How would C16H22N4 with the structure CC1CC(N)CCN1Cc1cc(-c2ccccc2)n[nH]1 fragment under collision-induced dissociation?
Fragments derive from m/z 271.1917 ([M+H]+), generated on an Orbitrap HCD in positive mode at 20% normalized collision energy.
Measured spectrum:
<peaks>
- 98.0961|8
- 115.1227|2
- 157.0761|9
- 254.1652|100
- 271.1920|83
</peaks>
